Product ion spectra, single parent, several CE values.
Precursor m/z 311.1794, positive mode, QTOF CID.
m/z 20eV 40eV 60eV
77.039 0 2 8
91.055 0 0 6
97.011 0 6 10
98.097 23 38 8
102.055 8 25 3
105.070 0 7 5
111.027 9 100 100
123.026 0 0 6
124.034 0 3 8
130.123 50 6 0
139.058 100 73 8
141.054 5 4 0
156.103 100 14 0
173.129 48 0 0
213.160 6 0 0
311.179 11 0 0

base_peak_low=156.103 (C8H14NO2+); base_peak_high=111.027 (C6H7S+)
- What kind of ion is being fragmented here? [M+H]+
- Fragmentation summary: 173.129 C8H17N2O2+, 156.103 C8H14NO2+, 139.058 C8H11S+, 130.123 C7H16NO+, 111.027 C6H7S+, 98.097 C6H12N+
- MolecularFormula: C16H26N2O2S
- Candidate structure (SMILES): CCC(NC(=O)N1CCCC(OC)CC1)c1csc(C)c1
- Identified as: 4-methoxy-N-[1-(5-methylthiophen-3-yl)propyl]azepane-1-carboxamide
